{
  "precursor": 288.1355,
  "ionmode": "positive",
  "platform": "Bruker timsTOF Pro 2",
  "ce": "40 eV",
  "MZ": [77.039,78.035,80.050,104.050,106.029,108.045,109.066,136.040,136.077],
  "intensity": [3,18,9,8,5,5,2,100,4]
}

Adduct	[M+H]+
Formula	C15H17N3O3
Groups	amide; methoxy; pyridine
Smiles	COCCc1ccnc(NC(=O)c2cccnc2OC)c1
